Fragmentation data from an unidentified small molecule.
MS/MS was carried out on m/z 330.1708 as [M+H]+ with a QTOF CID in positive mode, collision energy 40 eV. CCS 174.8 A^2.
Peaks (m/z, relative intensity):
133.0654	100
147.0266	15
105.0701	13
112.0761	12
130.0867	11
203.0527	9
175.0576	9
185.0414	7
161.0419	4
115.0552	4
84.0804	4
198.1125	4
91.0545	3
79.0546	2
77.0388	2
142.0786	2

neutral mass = 329.1627
precursor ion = C19H24NO4+
fragments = 198.1125 C10H16NO3+; 133.0654 C9H9O+; 130.0867 C6H12NO2+; 115.0552 C9H7+; 112.0761 C6H10NO+; 105.0701 C8H9+; 91.0545 C7H7+; 84.0804 C5H10N+
diagnostic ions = 91.0545 = benzyl/tropylium, 77.0388 = phenyl
formula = C19H23NO4
rdbe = 9
groups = carboxylic acid, amide, benzene ring, pyrrolidine
smiles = O=C(O)C1CC2CCCCC2N1C(=O)C1OCCc2ccccc21
